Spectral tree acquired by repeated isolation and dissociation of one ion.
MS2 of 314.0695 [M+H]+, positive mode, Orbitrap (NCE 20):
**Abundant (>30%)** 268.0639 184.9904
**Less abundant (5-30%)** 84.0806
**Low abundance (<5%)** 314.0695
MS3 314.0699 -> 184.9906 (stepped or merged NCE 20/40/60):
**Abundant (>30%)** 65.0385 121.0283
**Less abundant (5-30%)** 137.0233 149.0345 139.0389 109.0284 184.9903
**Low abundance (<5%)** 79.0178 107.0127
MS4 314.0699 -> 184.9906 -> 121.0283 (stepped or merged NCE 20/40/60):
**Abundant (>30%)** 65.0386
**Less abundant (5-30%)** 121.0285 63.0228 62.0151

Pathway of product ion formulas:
C13H16NO6S+ -(C6H11NO2)-> C7H5O4S+ -(O2S)-> C7H5O2+
Q: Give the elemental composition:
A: C13H15NO6S
Q: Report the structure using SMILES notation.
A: CC1CCC(C(=O)O)N1S(=O)(=O)c1ccc2c(c1)OCO2
